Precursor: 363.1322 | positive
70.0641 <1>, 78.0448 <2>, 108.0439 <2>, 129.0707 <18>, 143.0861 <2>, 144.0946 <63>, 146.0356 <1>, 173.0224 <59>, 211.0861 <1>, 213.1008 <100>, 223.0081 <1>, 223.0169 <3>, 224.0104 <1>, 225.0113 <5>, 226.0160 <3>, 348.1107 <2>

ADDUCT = [M+Na]+
CANDIDATE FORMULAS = C19H20N2O4 (+2.0 ppm), C13H21N6O3P (+5.0 ppm), C9H21ClF4N6O (+8.3 ppm); 62 CHNOPSFCl formulas within 10 ppm
FORMULA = C19H20N2O4
PRECURSOR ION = C19H20N2NaO4+
FRAGMENTS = 213.1008 C11H14N2NaO+; 173.0224 C10H5O3+; 129.0707 C10H9+
SMILES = COc1cccc(C(=O)NC2CC(C)N(c3ccccc3)C2=O)c1O
INSTRUMENT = Bruker timsTOF Pro 2
COLLISION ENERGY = 40 eV
CCS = 190.4
